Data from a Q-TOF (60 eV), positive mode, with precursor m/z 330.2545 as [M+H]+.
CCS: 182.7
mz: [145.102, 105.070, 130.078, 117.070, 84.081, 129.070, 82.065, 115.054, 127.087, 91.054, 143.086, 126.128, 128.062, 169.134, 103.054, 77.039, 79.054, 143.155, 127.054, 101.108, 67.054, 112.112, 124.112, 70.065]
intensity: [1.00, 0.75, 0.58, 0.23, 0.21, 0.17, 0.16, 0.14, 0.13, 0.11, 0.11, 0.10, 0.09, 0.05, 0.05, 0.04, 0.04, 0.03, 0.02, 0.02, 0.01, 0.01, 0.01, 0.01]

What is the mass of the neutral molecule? 329.2467. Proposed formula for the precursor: C20H32N3O+. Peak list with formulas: 145.102 C11H13+, 130.078 C10H10+, 117.070 C9H9+, 105.070 C8H9+, 84.081 C5H10N+. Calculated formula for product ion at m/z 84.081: C5H10N+. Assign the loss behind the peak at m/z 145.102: C9H19N3O. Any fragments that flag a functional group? 91.054 = benzyl/tropylium. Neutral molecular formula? C20H31N3O. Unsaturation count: 7. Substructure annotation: tertiary amine; urea; benzene ring; pyrrolidine. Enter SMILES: C1CCc2ccc(C)cc2C1NC(=O)NCC1CCN(C(C)C)C1. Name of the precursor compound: 1-(7-methyl-1,2,3,4-tetrahydronaphthalen-1-yl)-3-{[1-(propan-2-yl)pyrrolidin-3-yl]methyl}urea.
